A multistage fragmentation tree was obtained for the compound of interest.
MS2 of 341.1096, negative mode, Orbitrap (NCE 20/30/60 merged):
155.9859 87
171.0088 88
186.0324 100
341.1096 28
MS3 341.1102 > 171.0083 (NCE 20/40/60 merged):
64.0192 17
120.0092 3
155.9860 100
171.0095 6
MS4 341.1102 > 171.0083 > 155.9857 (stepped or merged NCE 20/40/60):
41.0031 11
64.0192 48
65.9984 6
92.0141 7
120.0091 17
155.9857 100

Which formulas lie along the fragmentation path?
C16H22ClN2O2S- -(C9H16NS)-> C7H6ClNO2- -(CH3)-> C6H3ClNO2-
ADDUCT: [M-H]-
FORMULA: C16H23ClN2O2S
SMILES: COc1cc(NC(=S)NC2CCCCCC2)c(OC)cc1Cl
